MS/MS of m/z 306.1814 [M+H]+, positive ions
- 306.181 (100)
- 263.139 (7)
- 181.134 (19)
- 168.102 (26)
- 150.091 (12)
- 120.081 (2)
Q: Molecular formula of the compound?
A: C16H23N3O3
Q: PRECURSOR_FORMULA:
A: C16H24N3O3+
Q: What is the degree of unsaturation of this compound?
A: 7
Q: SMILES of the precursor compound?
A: COc1c(C)cnc(CN(C)C(=O)C2CC(=O)N(C)C2)c1C
Q: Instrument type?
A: Orbitrap ID-X
Q: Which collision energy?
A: 20% (normalized)
